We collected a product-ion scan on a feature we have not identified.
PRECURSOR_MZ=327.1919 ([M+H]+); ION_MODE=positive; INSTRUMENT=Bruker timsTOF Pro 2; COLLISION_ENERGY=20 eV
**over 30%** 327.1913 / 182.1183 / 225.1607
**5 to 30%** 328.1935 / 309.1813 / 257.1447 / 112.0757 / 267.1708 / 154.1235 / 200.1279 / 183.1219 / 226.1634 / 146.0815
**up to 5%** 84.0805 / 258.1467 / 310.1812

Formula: C16H26N2O5
Q: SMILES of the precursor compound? CCCC(=O)N1CCCC(C(=O)N2CCOCC2CC(=O)O)C1
